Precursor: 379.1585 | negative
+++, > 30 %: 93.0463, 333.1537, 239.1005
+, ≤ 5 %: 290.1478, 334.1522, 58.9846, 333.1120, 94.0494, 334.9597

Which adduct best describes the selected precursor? [M+HCOO]-
Neutral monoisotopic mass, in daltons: 334.1605
Candidate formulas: C17H20F2N4O (-0.7 ppm), C19H24ClFN2 (-2.7 ppm), C16H24F2O5 (+3.3 ppm), C13H26ClF3N2O2 (-9.6 ppm); 41 CHNOPSFCl formulas within 10 ppm
Give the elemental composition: C17H20F2N4O
Give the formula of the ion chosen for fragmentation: C18H21F2N4O3-
Peak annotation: 333.1537 C17H19F2N4O-, 239.1005 C12H13F2N2O-, 93.0463 C5H5N2-
Compute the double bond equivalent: 9
Can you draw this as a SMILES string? c1cc(F)c(F)cc1C1CCN(C(=O)NC(C)c2cn[nH]c2)CC1
Instrument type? Bruker timsTOF Pro 2
Collision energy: stepped 20/40/60 eV
Collision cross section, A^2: 262.0
